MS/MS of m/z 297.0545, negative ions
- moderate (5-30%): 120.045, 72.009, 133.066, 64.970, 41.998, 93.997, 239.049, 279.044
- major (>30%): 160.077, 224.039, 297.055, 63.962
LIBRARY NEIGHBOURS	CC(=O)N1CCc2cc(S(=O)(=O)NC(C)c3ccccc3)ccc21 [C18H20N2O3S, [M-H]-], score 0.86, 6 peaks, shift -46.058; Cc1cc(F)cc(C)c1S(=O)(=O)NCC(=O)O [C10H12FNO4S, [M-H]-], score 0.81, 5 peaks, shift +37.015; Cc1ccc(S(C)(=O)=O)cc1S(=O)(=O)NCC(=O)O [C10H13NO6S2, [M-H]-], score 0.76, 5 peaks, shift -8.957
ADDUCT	[M-H]-
CANDIDATE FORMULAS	C7H15ClN6O3S (+1.0 ppm), C12H14N2O5S (-1.9 ppm), C14H15ClO5 (+3.3 ppm), C12H17ClF2O2S (+4.0 ppm), C18H9F3O (+4.1 ppm); 31 CHNOPSFCl formulas within 5 ppm
FORMULA	C12H14N2O5S
GROUPS	carboxylic acid; amide; sulfonamide; benzene ring
SMILES	O=C(O)CNS(=O)(=O)C1CN(C(=O)c2ccccc2)C1
INSTRUMENT	Orbitrap ID-X
COLLISION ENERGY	NCE 20/30/45/60 merged
